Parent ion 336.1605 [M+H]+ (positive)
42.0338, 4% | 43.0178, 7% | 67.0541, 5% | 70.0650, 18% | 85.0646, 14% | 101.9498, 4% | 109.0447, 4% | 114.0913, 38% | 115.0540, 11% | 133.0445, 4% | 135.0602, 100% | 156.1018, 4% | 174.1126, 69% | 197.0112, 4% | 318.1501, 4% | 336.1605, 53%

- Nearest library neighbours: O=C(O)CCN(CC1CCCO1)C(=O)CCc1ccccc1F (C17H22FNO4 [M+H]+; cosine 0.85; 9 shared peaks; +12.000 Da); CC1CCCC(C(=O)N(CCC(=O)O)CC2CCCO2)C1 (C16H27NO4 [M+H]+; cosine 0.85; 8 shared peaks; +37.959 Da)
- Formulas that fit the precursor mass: C18H22FNO4 (-0.2 ppm), C14H27ClN3O2P (+0.8 ppm), C13H26ClN5OS (-4.3 ppm); 22 CHNOPSFCl formulas within 5 ppm
- Give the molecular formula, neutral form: C18H22FNO4
- Which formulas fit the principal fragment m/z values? 174.1126 C8H16NO3+, 135.0602 C9H8F+, 114.0913 C6H12NO+, 85.0646 C5H9O+, 70.0650 C4H8N+
- Which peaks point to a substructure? 109.0447 = fluorobenzyl
- Can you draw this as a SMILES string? O=C(O)CCN(CC1CCCO1)C(=O)C1CCc2cc(F)ccc21
- Instrument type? Orbitrap ID-X, MSn scans merged into one pseudo-MS2
- Which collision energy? NCE 15/20/30/40/60 merged
